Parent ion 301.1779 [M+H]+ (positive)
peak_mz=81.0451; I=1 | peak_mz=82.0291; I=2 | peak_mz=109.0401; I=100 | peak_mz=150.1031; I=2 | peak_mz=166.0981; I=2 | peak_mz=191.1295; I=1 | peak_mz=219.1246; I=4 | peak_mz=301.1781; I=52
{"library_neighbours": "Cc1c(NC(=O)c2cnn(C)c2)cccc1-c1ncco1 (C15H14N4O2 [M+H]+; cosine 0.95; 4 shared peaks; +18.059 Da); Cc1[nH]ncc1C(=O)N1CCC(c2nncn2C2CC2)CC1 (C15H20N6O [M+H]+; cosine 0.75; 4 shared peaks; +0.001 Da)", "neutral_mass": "300.1699", "candidate_formulas": "C15H20N6O (+2.5 ppm), C13H25N4O2P (-3.0 ppm), C14H27F3OS (-9.5 ppm); 22 CHNOPSFCl formulas within 10 ppm", "formula": "C15H20N6O", "fragments": "219.1246 C11H15N4O+, 109.0401 C5H5N2O+", "groups": "amide; pyrazole", "smiles": "Cc1ccc(N2CCCN(C(=O)c3cnn(C)c3)CC2)nn1", "instrument": "Bruker timsTOF Pro 2", "collision_energy": "20/40/60 eV combined", "ccs": "166.5"}
